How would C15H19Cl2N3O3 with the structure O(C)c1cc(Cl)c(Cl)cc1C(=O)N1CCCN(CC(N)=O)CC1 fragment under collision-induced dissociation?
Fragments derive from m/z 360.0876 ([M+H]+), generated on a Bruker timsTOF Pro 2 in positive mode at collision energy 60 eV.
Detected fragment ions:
mz,intensity
159.9486,999
202.9669,976
187.9436,353
144.9614,329
111.0002,153
172.9651,103
131.9536,83
146.9771,58
108.9845,57
96.9847,52
174.9719,33
227.9986,32
272.0248,25
CCS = 182.8
